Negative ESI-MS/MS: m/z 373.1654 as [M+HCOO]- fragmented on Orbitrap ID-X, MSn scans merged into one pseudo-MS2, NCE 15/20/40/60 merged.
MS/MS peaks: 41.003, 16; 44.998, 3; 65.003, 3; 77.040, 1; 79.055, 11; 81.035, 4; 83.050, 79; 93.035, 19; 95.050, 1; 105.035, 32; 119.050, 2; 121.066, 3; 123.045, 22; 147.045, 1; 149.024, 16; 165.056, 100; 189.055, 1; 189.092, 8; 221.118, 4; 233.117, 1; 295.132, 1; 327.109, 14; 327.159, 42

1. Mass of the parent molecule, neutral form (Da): 328.1675
2. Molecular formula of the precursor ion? C21H25O6-
3. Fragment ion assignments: 327.159 C20H23O4-; 105.035 C7H5O-; 93.035 C6H5O-; 83.050 C5H7O-; 41.003 C2HO-
4. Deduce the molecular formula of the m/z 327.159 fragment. C20H23O4-
5. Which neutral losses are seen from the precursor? CH2O2 (formic acid from the adduct) to 327.159
6. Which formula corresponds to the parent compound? C20H24O4
7. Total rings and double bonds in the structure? 9
8. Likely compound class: Linear diarylheptanoids
9. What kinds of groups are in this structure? ketone, phenol, methoxy, benzene ring
10. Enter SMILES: COC(CCc1ccc(O)cc1)CC(=O)CCc1ccc(O)cc1
